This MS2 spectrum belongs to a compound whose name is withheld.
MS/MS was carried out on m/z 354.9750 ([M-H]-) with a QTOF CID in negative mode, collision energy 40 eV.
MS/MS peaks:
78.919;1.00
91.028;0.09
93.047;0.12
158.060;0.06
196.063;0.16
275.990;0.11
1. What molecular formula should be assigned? C13H13BrN2O3S
2. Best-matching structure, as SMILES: Brc1cc(S(=O)(=O)Nc2ccccn2)c(OC)cc1C
3. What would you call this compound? 5-bromo-2-methoxy-4-methyl-N-(pyridin-2-yl)benzene-1-sulfonamide
